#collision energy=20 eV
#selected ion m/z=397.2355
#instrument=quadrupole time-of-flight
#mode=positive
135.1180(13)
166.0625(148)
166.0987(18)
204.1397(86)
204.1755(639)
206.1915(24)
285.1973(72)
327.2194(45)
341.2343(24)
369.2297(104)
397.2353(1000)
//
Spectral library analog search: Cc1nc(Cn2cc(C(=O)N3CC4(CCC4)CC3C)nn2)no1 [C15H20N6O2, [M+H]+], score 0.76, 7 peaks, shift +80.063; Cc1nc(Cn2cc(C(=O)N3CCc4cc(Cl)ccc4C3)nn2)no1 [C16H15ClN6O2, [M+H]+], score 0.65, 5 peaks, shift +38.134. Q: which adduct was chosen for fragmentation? [M+H]+. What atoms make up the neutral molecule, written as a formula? C21H28N6O2. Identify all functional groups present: amide; piperidine. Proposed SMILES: Cc1nc(Cn2cc(C(=O)N3CCC4(CC3)C3CC5CC(C3)CC4C5)nn2)no1. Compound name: 1'-{1-[(5-methyl-1,2,4-oxadiazol-3-yl)methyl]-1H-1,2,3-triazole-4-carbonyl}spiro[adamantane-2,4'-piperidine].
